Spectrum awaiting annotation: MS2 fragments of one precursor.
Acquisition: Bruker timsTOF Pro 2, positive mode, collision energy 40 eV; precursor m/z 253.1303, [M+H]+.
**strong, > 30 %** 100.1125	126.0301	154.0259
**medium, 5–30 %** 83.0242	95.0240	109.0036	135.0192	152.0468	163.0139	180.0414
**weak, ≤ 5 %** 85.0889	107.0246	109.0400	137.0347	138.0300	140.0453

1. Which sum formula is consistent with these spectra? C11H16N4O3
2. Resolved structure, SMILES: CN(C(=O)c1[nH]c(=O)[nH]c(=O)c1N)C1CC1(C)C
